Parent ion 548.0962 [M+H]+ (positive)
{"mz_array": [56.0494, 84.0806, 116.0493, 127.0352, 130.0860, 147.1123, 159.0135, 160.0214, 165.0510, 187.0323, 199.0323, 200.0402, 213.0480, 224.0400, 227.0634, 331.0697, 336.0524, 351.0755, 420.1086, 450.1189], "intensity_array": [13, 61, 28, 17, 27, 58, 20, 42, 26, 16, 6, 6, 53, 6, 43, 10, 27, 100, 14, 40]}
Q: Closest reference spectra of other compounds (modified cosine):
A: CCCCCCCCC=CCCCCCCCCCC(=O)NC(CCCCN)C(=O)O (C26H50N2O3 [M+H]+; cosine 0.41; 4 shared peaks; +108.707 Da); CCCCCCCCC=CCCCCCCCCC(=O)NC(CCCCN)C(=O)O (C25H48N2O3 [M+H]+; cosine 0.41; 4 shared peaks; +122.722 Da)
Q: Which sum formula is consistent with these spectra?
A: C23H20F2N5O5PS
Q: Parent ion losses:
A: H3O4P (phosphoric acid) to 450.1189
Q: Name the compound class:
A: Benzene and substituted derivatives / Phenylpropanes
Q: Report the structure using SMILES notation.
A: C(OC(Cn1cncn1)(c1ccc(F)cc1F)C(C)c1nc(-c2ccc(C#N)cc2)cs1)OP(=O)(O)O
Q: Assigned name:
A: Fosravuconazole
Q: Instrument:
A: Orbitrap ID-X, MSn scans merged into one pseudo-MS2
Q: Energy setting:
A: merged NCE 15/20/30/40/60
